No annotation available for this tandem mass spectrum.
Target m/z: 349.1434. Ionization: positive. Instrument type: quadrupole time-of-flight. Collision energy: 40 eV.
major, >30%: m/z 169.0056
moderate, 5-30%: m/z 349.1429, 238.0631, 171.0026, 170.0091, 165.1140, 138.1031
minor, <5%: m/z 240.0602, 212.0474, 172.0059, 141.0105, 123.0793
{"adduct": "[M+H]+", "formula": "C17H21ClN4O2", "smiles": "COc1ccc(C(=O)N2CCn3c(C(C)C)nnc3C2C)cc1Cl"}
